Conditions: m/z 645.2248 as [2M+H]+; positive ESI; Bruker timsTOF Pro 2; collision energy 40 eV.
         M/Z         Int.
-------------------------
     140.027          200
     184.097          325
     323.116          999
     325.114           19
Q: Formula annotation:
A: C16H19ClN2O3
Q: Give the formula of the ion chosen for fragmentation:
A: C32H39Cl2N4O6+
Q: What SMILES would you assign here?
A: O=C(C1CC(=O)N(c2ccccc2Cl)C1)N1CCCOCC1
